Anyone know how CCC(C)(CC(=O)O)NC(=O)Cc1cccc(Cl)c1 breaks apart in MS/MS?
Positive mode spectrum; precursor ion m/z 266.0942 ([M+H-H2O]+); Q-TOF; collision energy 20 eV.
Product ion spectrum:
**dominant (above 30% of base peak)** 97.0652
**intermediate (5-30%)** 72.0810, 170.0379, 224.0835
**minor (below 5%)** 266.0944
CCS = 157.5
